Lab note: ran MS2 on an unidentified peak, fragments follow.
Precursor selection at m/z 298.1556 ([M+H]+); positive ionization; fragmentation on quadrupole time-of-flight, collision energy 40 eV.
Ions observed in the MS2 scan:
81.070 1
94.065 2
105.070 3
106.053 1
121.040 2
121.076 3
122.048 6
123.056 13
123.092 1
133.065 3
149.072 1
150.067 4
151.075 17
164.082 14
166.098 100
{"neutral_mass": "297.1477", "precursor_ion": "C17H20N3O2+", "fragments": "166.098 C8H12N3O+, 164.082 C8H10N3O+, 150.067 C7H8N3O+, 123.056 C6H7N2O+, 122.048 C6H6N2O+", "formula": "C17H19N3O2", "rdbe": "10", "groups": "amide, benzene ring, pyridine", "name": "N-(3,4-dihydro-2H-1-benzopyran-4-yl)-2-(dimethylamino)pyridine-4-carboxamide", "smiles": "CN(C)c1cc(C(=O)NC2CCOc3ccccc32)ccn1"}
